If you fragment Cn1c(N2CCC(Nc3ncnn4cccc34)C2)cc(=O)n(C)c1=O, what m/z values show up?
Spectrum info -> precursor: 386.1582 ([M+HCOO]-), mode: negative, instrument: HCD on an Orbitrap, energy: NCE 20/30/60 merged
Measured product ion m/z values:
[91.0297, 53] [C5H3N2-]
[133.0519, 40] [C6H5N4-]
[173.0846, 21]
[340.1530, 100] [C16H18N7O2-]
